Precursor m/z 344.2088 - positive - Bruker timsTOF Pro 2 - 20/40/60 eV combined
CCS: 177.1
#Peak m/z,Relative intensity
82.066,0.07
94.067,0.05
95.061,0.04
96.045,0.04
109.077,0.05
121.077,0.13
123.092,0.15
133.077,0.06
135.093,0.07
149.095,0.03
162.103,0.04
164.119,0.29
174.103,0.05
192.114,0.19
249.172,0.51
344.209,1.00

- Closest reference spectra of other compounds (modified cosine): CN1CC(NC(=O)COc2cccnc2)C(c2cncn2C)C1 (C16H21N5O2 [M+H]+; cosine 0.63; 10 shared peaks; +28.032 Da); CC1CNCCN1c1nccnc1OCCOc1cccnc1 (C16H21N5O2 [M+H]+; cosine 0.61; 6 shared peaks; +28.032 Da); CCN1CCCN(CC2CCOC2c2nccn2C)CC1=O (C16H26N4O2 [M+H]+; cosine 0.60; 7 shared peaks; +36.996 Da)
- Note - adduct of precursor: [M+H]+
- Identify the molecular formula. C18H25N5O2
- Give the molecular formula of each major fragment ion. 249.172 C13H21N4O+; 192.114 C10H14N3O+; 164.119 C9H14N3+
- Best-matching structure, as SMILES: C1C(c2cncn2C)C(NC(=O)CCCOc2cccnc2)CN1C
